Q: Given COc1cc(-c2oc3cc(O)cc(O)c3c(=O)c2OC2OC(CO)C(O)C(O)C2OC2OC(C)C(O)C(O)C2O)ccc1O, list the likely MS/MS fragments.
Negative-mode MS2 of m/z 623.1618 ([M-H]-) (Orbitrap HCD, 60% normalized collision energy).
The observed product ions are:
243.029, 45 | 255.029, 20 | 257.043, 11
271.024, 59 | 285.039, 14 | 299.018, 100
314.044, 11
